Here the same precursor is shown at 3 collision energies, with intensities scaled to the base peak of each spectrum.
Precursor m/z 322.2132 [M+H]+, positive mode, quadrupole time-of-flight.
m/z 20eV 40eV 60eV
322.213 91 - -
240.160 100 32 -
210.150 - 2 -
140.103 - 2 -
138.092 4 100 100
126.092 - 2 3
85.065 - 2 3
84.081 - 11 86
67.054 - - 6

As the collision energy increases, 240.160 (C13H22NO3+) gives way to 138.092 (C8H12NO+) as the dominant ion.
Fragments	240.160 C13H22NO3+; 138.092 C8H12NO+; 84.081 C5H10N+
Formula	C17H27N3O3
Smiles	c1cnc(C)n1CC1CCCN1C(=O)CCOC1CCOCC1
Name	1-{2-[(2-methyl-1H-imidazol-1-yl)methyl]pyrrolidin-1-yl}-3-(oxan-4-yloxy)propan-1-one
